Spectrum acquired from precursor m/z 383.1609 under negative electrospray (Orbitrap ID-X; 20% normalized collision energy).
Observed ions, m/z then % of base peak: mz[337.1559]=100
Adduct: [M+HCOO]-
Neutral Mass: 338.1630
Precursor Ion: C21H23N2O5-
Fragments: 337.1559 C20H21N2O3-
Neutral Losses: CH2O2 (formic acid from the adduct) to 337.1559
Formula: C20H22N2O3
Rdbe: 11
Groups: carboxylic acid, amide, benzene ring, pyridine
Smiles: O=C(O)C12CCC(C(=O)NCCc3cnc4ccccc4c3)(CC1)C2
